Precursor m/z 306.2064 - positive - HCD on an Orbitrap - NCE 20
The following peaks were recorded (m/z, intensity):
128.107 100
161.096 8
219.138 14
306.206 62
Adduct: [M+H]+
Candidate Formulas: C18H27NO3 (+0.1 ppm), C16H29F2NS (+0.8 ppm), C11H27N7OS (-2.1 ppm), C13H28ClN5O (+2.9 ppm), C15H28FNO4 (-3.6 ppm); 6 CHNOPSFCl formulas within 5 ppm
Formula: C18H27NO3
Fragments: 219.138 C14H19O2+, 161.096 C11H13O+, 128.107 C7H14NO+
Neutral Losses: C4H9NO (morpholine) to 219.138
Smiles: C1CN(CC(C)OC(=O)c2ccc(C(C)(C)C)cc2)CCO1
Name: 1-(morpholin-4-yl)propan-2-yl 4-tert-butylbenzoate
